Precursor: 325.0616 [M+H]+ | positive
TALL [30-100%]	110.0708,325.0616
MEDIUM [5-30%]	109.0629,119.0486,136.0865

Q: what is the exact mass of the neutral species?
324.0545
Which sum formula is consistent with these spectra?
C14H14Cl2N4O
What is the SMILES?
CC(C(=O)Nc1cc(Cl)ccc1Cl)N1CCn2ccnc21
Which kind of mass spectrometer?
Orbitrap ID-X
Collision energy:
30% (normalized)
